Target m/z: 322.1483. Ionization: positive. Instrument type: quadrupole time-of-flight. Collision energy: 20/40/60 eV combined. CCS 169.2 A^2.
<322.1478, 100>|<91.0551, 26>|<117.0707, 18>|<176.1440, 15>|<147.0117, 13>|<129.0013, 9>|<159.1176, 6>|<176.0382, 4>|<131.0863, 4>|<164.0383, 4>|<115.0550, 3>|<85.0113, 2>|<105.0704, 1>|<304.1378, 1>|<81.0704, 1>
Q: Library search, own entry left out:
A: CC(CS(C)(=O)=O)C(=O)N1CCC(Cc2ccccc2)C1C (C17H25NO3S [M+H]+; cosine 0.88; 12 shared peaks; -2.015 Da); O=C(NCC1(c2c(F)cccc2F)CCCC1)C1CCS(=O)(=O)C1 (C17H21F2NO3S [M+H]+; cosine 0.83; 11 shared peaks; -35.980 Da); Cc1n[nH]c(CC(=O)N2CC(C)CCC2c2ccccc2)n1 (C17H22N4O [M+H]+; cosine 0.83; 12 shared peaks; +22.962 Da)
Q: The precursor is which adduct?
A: [M+H]+
Q: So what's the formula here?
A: C17H23NO3S
Q: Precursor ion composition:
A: C17H24NO3S+
Q: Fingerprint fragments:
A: 91.0551 = benzyl/tropylium
Q: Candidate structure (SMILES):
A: N1(C(=O)C2CCS(=O)(=O)C2)CCCC1CCc1ccccc1
Q: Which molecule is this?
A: 3-[2-(2-phenylethyl)pyrrolidine-1-carbonyl]-1lambda6-thiolane-1,1-dione
